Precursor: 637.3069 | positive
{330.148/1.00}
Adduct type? [2M+Na]+. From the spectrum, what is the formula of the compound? C17H22FNO3. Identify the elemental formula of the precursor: C34H44F2N2NaO6+. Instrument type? Bruker timsTOF Pro 2. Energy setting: 20 eV. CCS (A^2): 234.1.
